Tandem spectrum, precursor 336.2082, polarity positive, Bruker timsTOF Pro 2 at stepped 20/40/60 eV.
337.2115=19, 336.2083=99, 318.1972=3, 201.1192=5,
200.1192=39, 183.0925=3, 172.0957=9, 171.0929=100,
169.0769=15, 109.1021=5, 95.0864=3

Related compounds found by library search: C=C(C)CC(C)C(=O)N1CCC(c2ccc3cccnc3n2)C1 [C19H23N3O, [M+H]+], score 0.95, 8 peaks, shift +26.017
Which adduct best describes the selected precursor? [M+H]+
Candidate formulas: C20H30ClNO (-2.0 ppm), C21H25N3O (+3.5 ppm), C10H25N9O4 (-6.0 ppm); 17 CHNOPSFCl formulas within 10 ppm
What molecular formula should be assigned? C21H25N3O
Key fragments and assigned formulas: 200.1192 C12H14N3+, 171.0929 C11H11N2+, 169.0769 C11H9N2+, 109.1021 C8H13+, 95.0864 C7H11+
What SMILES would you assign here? O=C(CC1CC2CCC1C2)N1CCC(c2ccc3cccnc3n2)C1
